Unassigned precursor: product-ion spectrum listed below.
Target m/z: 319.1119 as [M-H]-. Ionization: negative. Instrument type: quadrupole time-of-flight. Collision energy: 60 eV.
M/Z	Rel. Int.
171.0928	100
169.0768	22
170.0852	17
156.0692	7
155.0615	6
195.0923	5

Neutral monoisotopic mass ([M-H]-): 319.1119 + 1.0073 = 320.1192 Da
Mass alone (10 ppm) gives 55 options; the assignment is C16H20N2O3S, error -0.9 ppm, RDBE 8.
Peak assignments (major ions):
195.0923 C13H11N2-, loss of C3H8O3S
171.0928 C11H11N2-, loss of C5H8O3S
169.0768 C11H9N2-, loss of C5H10O3S
155.0615 C10H7N2-, loss of C6H12O3S
The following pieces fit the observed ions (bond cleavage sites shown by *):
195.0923 *CCNc1c(*)cnc2c(C)c(C)ccc12
171.0928 *Nc1c(*)cnc2c(C)c(C)ccc12
169.0768 *Nc1c(*)cnc2c(C)c(C)ccc12
Verdict: CCS(=O)CCNc1c(C(=O)O)cnc2c(C)c(C)ccc12 (formula C16H20N2O3S).
